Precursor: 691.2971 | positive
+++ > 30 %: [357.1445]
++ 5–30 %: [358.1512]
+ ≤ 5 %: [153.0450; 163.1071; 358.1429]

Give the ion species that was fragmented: [2M+Na]+
Neutral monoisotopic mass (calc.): 334.1542
Suggest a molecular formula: C18H18N6O
Best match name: N-[1-(pyridazin-3-yl)piperidin-3-yl]-1,7-naphthyridine-8-carboxamide
Proposed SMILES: O=C(NC1CCCN(c2cccnn2)C1)c1nccc2cccnc12
Instrument: Bruker timsTOF Pro 2
Collision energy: 60 eV
CCS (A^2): 251.9
